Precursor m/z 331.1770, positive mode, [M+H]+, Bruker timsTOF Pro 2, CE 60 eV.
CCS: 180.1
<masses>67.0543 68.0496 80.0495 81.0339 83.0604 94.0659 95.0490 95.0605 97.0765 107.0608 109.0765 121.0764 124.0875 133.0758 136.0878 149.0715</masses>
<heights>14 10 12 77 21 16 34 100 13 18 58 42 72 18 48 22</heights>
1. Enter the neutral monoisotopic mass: 330.1692
2. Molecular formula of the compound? C17H22N4O3
3. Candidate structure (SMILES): CNC(=O)C1CN(C(=O)CCc2ccoc2)CC1c1cnn(C)c1
